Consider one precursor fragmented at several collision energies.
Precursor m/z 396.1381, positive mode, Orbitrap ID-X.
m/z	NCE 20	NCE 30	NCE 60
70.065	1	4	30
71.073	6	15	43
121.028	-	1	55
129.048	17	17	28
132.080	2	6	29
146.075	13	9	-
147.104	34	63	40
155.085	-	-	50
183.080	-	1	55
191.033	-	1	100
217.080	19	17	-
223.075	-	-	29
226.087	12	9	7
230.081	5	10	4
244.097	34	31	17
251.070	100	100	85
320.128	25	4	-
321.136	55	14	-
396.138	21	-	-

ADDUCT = [M+H]+
FRAGMENTS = 321.136 C20H19NO3+; 320.128 C20H18NO3+; 251.070 C16H11O3+; 244.097 C14H14NO3+; 226.087 C14H12NO2+; 223.075 C15H11O2+; 217.080 C12H13N2S+; 146.075 C5H12N3S+
FORMULA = C21H21N3O3S
SMILES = CCC(CC(c1ccccc1)c1c(O)c2ccccc2oc1=O)=NNC(N)=S
